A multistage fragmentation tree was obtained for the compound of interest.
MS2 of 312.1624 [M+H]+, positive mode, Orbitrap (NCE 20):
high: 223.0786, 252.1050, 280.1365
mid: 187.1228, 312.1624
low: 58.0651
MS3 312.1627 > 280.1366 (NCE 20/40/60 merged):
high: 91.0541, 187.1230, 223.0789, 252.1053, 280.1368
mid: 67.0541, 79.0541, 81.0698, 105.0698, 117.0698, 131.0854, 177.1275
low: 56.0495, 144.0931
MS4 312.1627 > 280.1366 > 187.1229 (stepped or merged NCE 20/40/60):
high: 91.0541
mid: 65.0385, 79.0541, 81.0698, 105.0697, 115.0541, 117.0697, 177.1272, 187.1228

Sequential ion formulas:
C16H26NO3S+ -(CH4O)-> C15H22NO2S+
{"formula": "C16H25NO3S", "smiles": "COCCCNS(=O)(=O)c1ccc(C2CCCCC2)cc1", "name": "4-cyclohexyl-N-(3-methoxypropyl)benzenesulfonamide"}
